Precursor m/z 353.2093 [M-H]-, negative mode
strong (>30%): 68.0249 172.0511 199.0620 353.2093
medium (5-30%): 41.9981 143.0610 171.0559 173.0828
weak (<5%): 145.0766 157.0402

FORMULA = C19H26N6O
SMILES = O=C(Nc1cccc(Cn2cncn2)c1)N1CCCC(N2CCCC2)C1
INSTRUMENT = Orbitrap ID-X
COLLISION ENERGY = NCE 45%
